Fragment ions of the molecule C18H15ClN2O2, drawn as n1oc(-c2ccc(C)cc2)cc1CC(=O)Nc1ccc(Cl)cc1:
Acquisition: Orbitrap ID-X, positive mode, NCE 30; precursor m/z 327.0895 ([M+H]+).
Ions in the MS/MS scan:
117.070;209, 119.049;339 C8H7O+, 128.026;92 C6H7ClN+, 144.081;574 C10H10N+, 172.076;86 C11H10NO+, 190.086;1000, 200.071;876 C12H10NO2+, 309.079;347 C18H14ClN2O+
